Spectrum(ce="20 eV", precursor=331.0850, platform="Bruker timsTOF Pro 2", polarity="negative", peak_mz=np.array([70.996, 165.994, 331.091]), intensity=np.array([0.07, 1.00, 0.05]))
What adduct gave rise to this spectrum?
[M-H]-
Possible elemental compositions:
C13H15F3N4OS (+1.2 ppm), C11H12N10OS (+2.0 ppm), C13H18FN2O5P (-4.4 ppm), C9H18ClFN4O6 (+7.2 ppm), C10H19F2N2O6P (-7.8 ppm); 80 CHNOPSFCl formulas within 10 ppm
Give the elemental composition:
C13H15F3N4OS
Q: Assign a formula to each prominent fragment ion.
165.994 C5H3F3NS-
Degrees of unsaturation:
7
Which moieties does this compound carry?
amide; pyrazole; thiazole; trifluoromethyl
Structure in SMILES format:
Cc1nc(C(F)(F)F)sc1C(=O)NCc1ccn(C(C)C)n1
